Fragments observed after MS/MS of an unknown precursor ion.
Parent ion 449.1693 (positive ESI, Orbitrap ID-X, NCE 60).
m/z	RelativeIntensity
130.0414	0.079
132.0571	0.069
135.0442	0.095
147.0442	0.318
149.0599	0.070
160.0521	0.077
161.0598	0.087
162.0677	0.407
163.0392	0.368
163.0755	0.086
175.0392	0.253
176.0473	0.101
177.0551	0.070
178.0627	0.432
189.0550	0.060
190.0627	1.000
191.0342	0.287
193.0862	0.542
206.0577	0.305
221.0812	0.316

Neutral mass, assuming [M+H]+: 449.1693 - 1.0073 = 448.1620 Da.
Accurate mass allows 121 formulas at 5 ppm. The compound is C23H23F3N2O4 (+2.3 ppm, 12 rings plus double bonds).
Assign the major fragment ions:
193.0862 C11H13O3+, loss of C12H11F3N2O
190.0627 C11H10O3+, loss of C12H14F3N2O
178.0627 C10H10O3+, loss of C13H14F3N2O
163.0392 C9H7O3+, loss of C14H17F3N2O; caffeoyl acylium
162.0677 C10H10O2+, loss of C13H14F3N2O2
Confirmed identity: TG6-10-1, C23H23F3N2O4, COc1cc(C=CC(=O)NCCn2c(C(F)(F)F)cc3ccccc32)cc(OC)c1OC
